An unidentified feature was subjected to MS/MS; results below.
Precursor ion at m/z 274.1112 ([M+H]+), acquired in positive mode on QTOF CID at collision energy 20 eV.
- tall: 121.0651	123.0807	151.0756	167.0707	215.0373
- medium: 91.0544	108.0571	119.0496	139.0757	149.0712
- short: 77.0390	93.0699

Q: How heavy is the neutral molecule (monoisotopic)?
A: 273.1035
Q: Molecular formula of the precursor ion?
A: C12H20NO4S+
Q: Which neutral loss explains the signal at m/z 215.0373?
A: C3H9N
Q: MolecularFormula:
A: C12H19NO4S
Q: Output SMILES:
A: CCCNS(=O)(=O)c1cc(OC)c(C)cc1OC
